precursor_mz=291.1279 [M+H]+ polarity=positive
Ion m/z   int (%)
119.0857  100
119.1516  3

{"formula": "C14H18N4OS", "fragments": "119.0857 C9H11+", "rdbe": "8", "name": "2-(3-{[(2,5-dimethylphenyl)methyl]sulfanyl}-5-methyl-4H-1,2,4-triazol-4-yl)acetamide", "smiles": "Cc1ccc(C)c(CSc2nnc(C)n2CC(N)=O)c1", "instrument": "Bruker timsTOF Pro 2", "collision_energy": "20 eV"}
